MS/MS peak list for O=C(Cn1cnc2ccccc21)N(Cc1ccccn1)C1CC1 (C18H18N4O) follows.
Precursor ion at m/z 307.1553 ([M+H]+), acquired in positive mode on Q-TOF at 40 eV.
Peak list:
peak	mass	I	assignment
1	92.050	45	C6H6N+
2	104.050	9	C7H6N+
3	106.066	13
4	119.061	19	C7H7N2+
5	131.061	76	C8H7N2+
6	133.053	13
7	147.056	18	C8H7N2O+
8	147.092	18	C9H11N2+
9	149.108	20	C9H13N2+
10	159.056	100	C9H7N2O+
11	189.103	60	C11H13N2O+
CCS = 173.8
